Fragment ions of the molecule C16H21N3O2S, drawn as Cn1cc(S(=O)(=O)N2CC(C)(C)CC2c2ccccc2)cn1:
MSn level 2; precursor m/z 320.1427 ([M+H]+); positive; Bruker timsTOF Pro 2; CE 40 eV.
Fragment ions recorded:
major (over 30%):
117.0708 [C9H9+], 145.0075 [C4H5N2O2S+], 174.1287 [C12H16N+]
moderate (5 to 30%):
83.0612 [C4H7N2+], 91.0552 [C7H7+], 145.1020 [C11H13+], 162.0343
minor (up to 5%):
82.0537 [C4H6N2+], 97.0408, 103.0552 [C8H7+], 115.0552 [C9H7+], 118.0662 [C8H8N+], 129.0710 [C10H9+], 131.0863 [C10H11+], 157.1022 [C12H13+], 242.0965 [C10H16N3O2S+]
Collision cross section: 254.0
